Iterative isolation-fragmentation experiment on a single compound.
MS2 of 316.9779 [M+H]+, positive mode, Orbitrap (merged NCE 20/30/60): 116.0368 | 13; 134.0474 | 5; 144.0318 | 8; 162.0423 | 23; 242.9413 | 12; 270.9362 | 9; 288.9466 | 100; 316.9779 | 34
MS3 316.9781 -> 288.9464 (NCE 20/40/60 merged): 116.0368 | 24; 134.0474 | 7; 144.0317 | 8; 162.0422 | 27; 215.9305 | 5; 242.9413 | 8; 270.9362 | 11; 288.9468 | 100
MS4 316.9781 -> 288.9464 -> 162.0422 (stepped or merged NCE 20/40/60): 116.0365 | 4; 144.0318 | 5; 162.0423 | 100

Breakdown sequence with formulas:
C10H10IN2O2+ -(C2H4)-> C8H6IN2O2+ -(I)-> C8H6N2O2+
Q: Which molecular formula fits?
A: C10H9IN2O2
Q: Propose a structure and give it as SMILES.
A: CCOC(=O)c1cn2cc(I)ccc2n1
